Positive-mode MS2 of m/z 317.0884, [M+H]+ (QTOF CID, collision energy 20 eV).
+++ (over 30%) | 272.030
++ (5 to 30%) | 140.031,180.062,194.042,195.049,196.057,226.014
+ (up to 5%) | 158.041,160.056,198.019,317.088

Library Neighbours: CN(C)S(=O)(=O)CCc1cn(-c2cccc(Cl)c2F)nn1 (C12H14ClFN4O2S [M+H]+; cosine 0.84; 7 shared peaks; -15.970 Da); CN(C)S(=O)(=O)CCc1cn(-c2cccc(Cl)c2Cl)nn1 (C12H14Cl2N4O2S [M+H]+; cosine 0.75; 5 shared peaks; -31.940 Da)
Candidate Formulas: C12H14F2N4O2S (+1.8 ppm), C10H16F3N2O4P (+3.6 ppm), C13H13N6O2P (-8.3 ppm), C15H16F3O2P (-9.1 ppm), C11H16N4O5S (-9.5 ppm); 66 CHNOPSFCl formulas within 10 ppm
Formula: C12H14F2N4O2S
Precursor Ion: C12H15F2N4O2S+
Neutral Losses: C2H7N (dimethylamine or ethylamine) to 272.030
Smiles: CN(C)S(=O)(=O)CCc1cn(-c2c(F)cccc2F)nn1
